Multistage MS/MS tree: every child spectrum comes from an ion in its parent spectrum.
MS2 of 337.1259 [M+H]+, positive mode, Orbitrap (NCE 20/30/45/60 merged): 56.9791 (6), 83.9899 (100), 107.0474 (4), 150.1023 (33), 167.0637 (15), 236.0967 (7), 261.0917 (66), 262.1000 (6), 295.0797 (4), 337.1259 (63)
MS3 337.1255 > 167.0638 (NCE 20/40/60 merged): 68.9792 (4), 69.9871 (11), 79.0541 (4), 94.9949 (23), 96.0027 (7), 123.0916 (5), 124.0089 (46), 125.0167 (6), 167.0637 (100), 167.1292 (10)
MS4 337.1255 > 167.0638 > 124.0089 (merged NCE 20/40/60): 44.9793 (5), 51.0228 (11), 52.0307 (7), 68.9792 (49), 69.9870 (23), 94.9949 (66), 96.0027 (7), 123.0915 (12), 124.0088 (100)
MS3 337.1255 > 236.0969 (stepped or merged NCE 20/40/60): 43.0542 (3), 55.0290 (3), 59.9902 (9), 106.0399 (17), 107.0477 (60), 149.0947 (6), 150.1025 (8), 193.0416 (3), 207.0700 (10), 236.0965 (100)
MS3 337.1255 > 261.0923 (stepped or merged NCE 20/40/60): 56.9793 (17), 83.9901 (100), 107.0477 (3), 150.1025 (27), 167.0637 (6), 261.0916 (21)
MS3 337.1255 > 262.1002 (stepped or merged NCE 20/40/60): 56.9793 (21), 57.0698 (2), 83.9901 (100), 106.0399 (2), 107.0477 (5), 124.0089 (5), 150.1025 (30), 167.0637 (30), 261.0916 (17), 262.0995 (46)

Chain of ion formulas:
C14H21N6S2+ -(C3H8S)-> C11H13N6S+
C14H21N6S2+ -(C3H7S)-> C11H14N6S+
Which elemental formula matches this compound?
C14H20N6S2
Which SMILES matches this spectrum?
CC(C)Cc1cc(-c2nn3c(CSC(C)C)nnc3s2)n[nH]1
